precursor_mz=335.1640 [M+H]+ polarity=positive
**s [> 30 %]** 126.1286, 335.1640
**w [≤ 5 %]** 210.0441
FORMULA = C17H23ClN4O
SMILES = CCN1CCC(N(C)C(=O)c2cc3cc(Cl)ccn3n2)C(C)C1
INSTRUMENT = Bruker timsTOF Pro 2
COLLISION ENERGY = 20 eV
CCS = 182.7
